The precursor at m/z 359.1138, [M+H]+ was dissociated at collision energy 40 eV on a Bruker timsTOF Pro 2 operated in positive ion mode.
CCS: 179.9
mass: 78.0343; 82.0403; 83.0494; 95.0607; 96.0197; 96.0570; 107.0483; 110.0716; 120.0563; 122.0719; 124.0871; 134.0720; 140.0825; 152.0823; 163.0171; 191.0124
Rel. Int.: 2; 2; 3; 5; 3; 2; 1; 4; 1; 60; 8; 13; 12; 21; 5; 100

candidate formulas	C17H15FN4O4 (-3.4 ppm), C15H14F4N4O2 (+3.4 ppm), C9H17ClF2N8O3 (-4.2 ppm), C18H11FN8 (-7.1 ppm), C17H24ClO4P (-9.9 ppm); 108 CHNOPSFCl formulas within 10 ppm
formula	C15H14F4N4O2
groups	amide; benzene ring; trifluoromethyl; aryl fluoride
smiles	O=C(NCC1CCOC1c1ncn[nH]1)c1ccc(F)c(C(F)(F)F)c1
